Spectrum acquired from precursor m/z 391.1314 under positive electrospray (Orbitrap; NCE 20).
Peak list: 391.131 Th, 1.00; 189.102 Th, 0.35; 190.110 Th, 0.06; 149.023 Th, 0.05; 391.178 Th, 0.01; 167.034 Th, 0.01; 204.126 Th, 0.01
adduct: [M+H]+
neutral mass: 390.1249
candidate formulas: C14H29Cl2N2O4P (-0.2 ppm), C12H25ClF2N6S2 (+0.6 ppm), C17H24F2N2O2S2 (-1.5 ppm), C19H22N2O5S (-2.1 ppm); 75 CHNOPSFCl formulas within 5 ppm
formula: C19H22N2O5S
smiles: COc1ccc(S(=O)(=O)Nc2ccc(N3CCCC3=O)c(C)c2)cc1OC
